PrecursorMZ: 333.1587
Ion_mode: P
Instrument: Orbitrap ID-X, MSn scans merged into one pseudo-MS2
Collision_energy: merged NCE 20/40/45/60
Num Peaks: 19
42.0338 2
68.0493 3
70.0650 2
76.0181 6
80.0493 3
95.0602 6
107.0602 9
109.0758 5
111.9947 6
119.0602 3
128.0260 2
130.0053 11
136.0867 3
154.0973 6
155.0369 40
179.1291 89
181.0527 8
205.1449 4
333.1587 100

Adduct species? [M+H]+. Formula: C16H21ClN6. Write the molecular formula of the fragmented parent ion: C16H22ClN6+. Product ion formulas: 179.1291 C9H15N4+, 155.0369 C7H8ClN2+, 107.0602 C6H7N2+. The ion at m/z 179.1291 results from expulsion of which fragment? C7H7ClN2. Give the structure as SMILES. Cc1cc(N(C)C)nc(N2CCN(c3ccc(Cl)cn3)CC2)n1.
